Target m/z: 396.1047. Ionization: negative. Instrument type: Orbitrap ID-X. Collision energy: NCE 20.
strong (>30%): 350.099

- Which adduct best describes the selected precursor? [M+HCOO]-
- Uncharged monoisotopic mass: 351.1064
- Molecular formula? C13H19F2N3O4S
- Elucidated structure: FC(F)c1c(C)nn(C)c1S(=O)(=O)N1CCCC(CC(=O)O)C1
